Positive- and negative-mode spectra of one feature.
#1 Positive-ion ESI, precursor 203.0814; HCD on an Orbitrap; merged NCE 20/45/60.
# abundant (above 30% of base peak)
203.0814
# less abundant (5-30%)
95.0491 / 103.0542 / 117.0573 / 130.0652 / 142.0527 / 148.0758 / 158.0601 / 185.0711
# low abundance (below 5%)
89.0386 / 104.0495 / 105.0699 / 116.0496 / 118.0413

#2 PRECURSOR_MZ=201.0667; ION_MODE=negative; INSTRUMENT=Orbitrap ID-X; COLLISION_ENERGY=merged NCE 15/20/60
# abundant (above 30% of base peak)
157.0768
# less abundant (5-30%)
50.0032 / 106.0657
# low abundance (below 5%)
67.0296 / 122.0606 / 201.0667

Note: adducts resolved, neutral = 202.0741 from 203.0814 as [M+H]+, 202.0740 from 201.0667 as [M-H]-.
formula	C11H10N2O2
fragments	from the [M+H]+ precursor, 185.0711 C11H9N2O+; 142.0527 C9H6N2+; 103.0542 C8H7+; 95.0491 C6H7O+
smiles	c1cncn1-c1ccc(C)cc1C(=O)O
